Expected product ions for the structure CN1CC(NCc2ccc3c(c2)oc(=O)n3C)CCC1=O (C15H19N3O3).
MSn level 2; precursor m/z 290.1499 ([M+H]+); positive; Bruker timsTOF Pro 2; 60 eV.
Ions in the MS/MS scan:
strong (>30%): 162.055 118.065 103.042 77.039
medium (5-30%): 117.057 91.055 76.032
weak (<5%): 116.050
CCS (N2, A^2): 170.8
